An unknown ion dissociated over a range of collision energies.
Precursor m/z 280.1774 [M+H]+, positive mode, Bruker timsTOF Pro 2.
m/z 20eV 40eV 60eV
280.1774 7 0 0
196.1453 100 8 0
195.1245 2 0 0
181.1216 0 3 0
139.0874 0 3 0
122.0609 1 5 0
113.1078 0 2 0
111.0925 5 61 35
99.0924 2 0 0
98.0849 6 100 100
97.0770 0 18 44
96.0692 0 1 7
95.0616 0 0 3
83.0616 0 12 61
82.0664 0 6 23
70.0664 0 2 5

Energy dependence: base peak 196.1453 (C10H18N3O+) at low CE -> 98.0849 (C5H10N2+) at high CE.
{"fragments": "196.1453 C10H18N3O+; 111.0925 C6H11N2+; 98.0849 C5H10N2+; 97.0770 C5H9N2+; 83.0616 C4H7N2+; 82.0664 C5H8N+", "formula": "C13H21N5O2", "smiles": "C=CCNC(=O)CN1CCN(Cc2nnc(C)o2)CC1"}
